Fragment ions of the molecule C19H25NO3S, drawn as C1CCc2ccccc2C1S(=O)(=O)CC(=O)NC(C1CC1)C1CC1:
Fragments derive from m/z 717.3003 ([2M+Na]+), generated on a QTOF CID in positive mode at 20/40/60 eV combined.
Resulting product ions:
strong (>30%): 134.0946 [C7H13NNa+] 176.1054 [C9H15NNaO+] 370.1458 [C19H25NNaO3S+]
weak (<5%): 131.0863 [C10H11+] 240.0671 [C9H15NNaO3S+]
Collision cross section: 268.7
